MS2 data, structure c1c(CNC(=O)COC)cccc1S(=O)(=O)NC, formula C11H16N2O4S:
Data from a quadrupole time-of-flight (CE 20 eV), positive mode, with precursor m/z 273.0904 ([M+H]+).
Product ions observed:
Peak	peak_mz	Abund	assignment
1	184.043	1.00	C8H10NO2S+
2	155.017	0.54	C7H7O2S+
3	91.054	0.19	C7H7+
4	213.070	0.13	C9H13N2O2S+
5	178.087	0.13	C10H12NO2+
6	186.039	0.06
7	273.092	0.06	C11H17N2O4S+
8	160.076	0.05	C10H10NO+
9	133.065	0.05	C9H9O+
10	148.075	0.05	C9H10NO+
11	215.086	0.04	C9H15N2O2S+
12	157.013	0.03
13	118.065	0.03	C8H8N+
14	163.062	0.02	C9H9NO2+
15	161.061	0.02
Collision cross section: 161.1
